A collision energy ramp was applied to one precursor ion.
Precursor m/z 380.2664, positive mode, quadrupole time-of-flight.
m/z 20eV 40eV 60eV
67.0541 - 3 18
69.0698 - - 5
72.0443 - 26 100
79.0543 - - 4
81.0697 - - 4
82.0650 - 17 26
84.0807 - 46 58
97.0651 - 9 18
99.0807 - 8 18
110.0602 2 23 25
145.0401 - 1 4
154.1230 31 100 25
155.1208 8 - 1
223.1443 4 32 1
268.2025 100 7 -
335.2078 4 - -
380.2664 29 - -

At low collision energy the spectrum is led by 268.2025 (C14H26N3O2+); at high energy, 72.0443 (C3H6NO+) takes over.
Determine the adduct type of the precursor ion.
[M+H]+
Neutral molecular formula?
C19H33N5O3
2D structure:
CC(C)c1noc(C(NC2CCN(C(=O)N(C)C)CC2)C2CCOCC2)n1
